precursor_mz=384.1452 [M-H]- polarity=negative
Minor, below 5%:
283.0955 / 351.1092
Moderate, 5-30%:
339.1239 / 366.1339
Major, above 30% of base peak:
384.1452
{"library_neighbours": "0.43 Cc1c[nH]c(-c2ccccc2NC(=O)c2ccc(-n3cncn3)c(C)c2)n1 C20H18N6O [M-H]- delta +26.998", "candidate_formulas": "C11H21F2N7O6 (+0.9 ppm), C17H20ClN9 (-1.4 ppm), C13H27N3O8S (+1.5 ppm), C15H24N5O5P (+2.5 ppm), C22H19N5O2 (-3.6 ppm); 43 CHNOPSFCl formulas within 5 ppm", "formula": "C22H19N5O2", "smiles": "n1cc(C(=O)c2cccc(C#N)c2)c(N)n1-c1cc(C(=O)NC2CC2)ccc1C", "name": "Acumapimod", "instrument": "Orbitrap ID-X", "collision_energy": "NCE 20%"}
